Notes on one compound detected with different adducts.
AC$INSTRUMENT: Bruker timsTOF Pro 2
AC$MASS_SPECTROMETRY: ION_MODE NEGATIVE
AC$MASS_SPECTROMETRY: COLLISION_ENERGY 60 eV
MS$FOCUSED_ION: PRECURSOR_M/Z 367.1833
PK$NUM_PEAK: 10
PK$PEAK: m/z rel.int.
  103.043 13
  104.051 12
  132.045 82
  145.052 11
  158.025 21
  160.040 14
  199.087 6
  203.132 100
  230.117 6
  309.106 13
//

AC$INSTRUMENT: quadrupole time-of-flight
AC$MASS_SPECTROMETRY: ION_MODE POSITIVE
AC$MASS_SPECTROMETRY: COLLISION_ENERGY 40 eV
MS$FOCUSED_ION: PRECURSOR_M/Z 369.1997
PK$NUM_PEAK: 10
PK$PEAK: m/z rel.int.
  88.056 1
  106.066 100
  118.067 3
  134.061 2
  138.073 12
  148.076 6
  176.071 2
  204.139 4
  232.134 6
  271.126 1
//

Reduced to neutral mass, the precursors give 368.1906 from 367.1833 as [M-H]-, 368.1924 from 369.1997 as [M+H]+.
Formula: C19H26F2N2O3
Fragments: from the [M+H]+ precursor, 232.134 C14H18NO2+, 204.139 C13H18NO+, 148.076 C9H10NO+, 138.073 C5H10F2NO+, 106.066 C7H8N+
Smiles: CC(C)(C)CC(=O)Nc1ccc(CC(=O)N2CCOCC(F)(F)C2)cc1
